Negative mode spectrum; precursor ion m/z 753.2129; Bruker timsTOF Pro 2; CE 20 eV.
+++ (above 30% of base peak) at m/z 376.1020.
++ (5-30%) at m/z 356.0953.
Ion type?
[2M-H]-
Give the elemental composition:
C19H20FNO4S
What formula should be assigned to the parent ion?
C38H39F2N2O8S2-
Assigned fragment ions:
376.1020 C19H19FNO4S-
